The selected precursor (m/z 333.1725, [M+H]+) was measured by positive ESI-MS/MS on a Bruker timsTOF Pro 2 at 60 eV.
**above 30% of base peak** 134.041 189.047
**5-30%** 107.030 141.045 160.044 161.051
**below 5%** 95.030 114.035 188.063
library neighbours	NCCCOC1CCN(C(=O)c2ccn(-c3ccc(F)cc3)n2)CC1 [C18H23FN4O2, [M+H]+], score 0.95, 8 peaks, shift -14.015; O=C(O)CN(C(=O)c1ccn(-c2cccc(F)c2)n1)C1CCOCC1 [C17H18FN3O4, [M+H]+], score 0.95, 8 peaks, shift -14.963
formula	C17H21FN4O2
fragments	189.047 C10H6FN2O+; 188.063 C10H7FN3+; 161.051 C9H6FN2+; 160.044 C9H5FN2+; 95.030 C6H4F+
rdbe	9
groups	amide, tertiary amine, benzene ring, morpholine, pyrazole, aryl fluoride
smiles	CC(CNC(=O)c1ccn(-c2ccc(F)cc2)n1)N1CCOCC1
